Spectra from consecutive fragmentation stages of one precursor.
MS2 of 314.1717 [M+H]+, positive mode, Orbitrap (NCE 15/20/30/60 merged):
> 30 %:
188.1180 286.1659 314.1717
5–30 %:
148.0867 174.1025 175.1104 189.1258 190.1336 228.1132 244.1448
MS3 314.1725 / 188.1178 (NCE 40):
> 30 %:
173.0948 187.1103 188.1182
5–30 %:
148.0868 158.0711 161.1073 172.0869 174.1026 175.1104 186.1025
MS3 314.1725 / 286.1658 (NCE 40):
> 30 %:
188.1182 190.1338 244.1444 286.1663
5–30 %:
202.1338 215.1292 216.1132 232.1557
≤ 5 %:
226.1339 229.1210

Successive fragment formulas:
C15H20N7O+, minus C4H6N4O gives C11H14N3+
C15H20N7O+, minus N2 gives C15H20N5O+
FORMULA	C15H19N7O
SMILES	CC(C)c1nc2cc(NC(=O)CCn3cnnn3)ccc2n1C
